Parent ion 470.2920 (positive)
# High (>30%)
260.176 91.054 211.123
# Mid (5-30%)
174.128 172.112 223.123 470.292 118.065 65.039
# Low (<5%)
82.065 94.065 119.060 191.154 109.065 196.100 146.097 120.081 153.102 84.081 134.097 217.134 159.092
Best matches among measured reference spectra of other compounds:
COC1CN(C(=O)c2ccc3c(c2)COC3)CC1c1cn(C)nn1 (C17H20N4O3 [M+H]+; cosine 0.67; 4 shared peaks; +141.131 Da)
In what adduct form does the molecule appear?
[M+H]+
Formula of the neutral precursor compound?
C29H35N5O
Peak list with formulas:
260.176 C15H22N3O+; 211.123 C14H15N2+; 174.128 C12H16N+; 172.112 C12H14N+; 91.054 C7H7+
Peaks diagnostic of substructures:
91.054 = benzyl/tropylium
What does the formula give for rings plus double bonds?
15
Exam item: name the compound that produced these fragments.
N-(1-BENZYLPIPERIDIN-4-YL)-2-{4-[1-(4-METHYLPHENYL)-1H-PYRAZOL-4-YL]-1,2,3,6-TETRAHYDROPYRIDIN-1-YL}ACETAMIDE
Can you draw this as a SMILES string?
Cc1ccc(-n2cc(C3=CCN(CC(=O)NC4CCN(Cc5ccccc5)CC4)CC3)cn2)cc1
Instrument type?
Orbitrap ID-X, MSn scans merged into one pseudo-MS2
Energy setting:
stepped or merged NCE 20/30/40/60
